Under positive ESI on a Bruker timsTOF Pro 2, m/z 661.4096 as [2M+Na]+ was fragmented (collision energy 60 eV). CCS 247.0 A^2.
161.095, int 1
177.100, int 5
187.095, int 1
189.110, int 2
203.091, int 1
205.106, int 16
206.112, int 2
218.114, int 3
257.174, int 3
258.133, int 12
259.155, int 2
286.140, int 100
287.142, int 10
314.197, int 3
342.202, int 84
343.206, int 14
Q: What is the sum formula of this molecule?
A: C15H25N7O
Q: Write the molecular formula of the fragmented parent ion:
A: C30H50N14NaO2+
Q: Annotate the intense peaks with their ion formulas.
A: 342.202 C15H25N7NaO+; 286.140 C11H17N7NaO+; 205.106 C8H14N4NaO+
Q: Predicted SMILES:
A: n1(CC2(O)CCCN(Cc3ncnn3C(C)(C)C)C2)ccnn1
